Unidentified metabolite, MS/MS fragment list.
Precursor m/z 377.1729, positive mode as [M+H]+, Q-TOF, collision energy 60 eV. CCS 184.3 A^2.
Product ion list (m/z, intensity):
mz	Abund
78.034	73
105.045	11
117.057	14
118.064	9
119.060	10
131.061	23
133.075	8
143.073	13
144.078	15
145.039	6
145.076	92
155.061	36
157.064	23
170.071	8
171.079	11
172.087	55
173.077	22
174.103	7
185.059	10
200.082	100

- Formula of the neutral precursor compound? C20H20N6O2
- Substructure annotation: amide, urea, benzene ring, pyridine, pyrazole
- What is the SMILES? CCc1c(C(=O)Nc2ccc3c(c2)N(C(N)=O)CC3)cnn1-c1ccccn1
